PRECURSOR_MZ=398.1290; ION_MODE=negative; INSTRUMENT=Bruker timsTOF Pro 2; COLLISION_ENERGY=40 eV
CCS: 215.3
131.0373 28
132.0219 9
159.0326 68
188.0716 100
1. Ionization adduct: [M-H]-
2. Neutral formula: C19H21N5O3S
3. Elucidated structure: CCOc1ccc(-n2ccc(=O)c(C(=O)Nc3nnc(CC(C)C)s3)n2)cc1
